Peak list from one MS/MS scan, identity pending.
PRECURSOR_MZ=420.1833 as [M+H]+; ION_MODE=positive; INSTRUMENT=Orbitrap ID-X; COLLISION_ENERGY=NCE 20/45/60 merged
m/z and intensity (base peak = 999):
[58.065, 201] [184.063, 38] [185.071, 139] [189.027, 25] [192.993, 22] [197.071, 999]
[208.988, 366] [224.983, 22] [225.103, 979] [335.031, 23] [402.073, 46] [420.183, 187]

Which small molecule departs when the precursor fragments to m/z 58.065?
C22H19ClN2O
Determine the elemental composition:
C25H26ClN3O
What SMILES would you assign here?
O=c1c2cccn2c2ccccc2n1CCCN1CCC(c2ccc(Cl)cc2)CC1
